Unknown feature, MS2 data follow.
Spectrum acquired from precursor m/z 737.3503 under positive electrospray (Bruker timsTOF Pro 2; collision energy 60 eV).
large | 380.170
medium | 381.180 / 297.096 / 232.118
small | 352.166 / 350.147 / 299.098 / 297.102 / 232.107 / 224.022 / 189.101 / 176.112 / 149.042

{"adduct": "[2M+Na]+", "formula": "C18H23N5O3", "groups": "amide; secondary amine; benzene ring; piperidine", "smiles": "Cc1c(C(=O)NC(C)c2ccc3c(c2)OCO3)nnn1C1CCNCC1"}
